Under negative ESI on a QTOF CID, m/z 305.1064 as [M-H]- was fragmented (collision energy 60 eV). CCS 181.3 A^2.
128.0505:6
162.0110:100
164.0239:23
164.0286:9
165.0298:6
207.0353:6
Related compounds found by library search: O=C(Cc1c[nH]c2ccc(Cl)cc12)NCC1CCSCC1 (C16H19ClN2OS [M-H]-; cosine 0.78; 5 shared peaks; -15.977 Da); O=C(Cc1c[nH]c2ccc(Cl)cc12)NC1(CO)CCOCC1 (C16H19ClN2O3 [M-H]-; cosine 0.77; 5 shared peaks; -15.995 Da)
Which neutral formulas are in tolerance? C16H19ClN2O2 (+0.6 ppm), C14H15FN4O3 (+2.8 ppm), C11H20Cl2N6 (+3.4 ppm), C10H20F2O8 (+3.4 ppm), C11H19ClF4N2O (+4.8 ppm); 46 CHNOPSFCl formulas within 10 ppm
Top-ranked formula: C16H19ClN2O2
Write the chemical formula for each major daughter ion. 164.0286 C9H7ClN-; 162.0110 C9H5ClN-; 128.0505 C9H6N-
Proposed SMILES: O=C(Cc1c[nH]c2ccc(Cl)cc12)NC1(CO)CCCC1
